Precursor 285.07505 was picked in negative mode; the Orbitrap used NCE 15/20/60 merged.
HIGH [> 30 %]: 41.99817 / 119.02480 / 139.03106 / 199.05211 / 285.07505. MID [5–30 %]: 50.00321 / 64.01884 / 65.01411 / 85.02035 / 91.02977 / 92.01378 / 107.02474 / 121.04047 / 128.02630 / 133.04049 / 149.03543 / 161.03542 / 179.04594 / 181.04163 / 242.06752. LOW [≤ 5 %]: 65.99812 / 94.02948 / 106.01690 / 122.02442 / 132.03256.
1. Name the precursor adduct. [M-H]-
2. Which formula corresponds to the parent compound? C9H11FN6O4
3. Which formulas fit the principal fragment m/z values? 199.05211 C8H8FN2O3-; 139.03106 C6H4FN2O-; 41.99817 CNO-
4. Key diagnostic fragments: 41.99817 = cyanate
5. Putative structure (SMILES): OCC1OC(n2cc(F)c(N)nc2=O)C(O)C1N=[N+]=[N-]
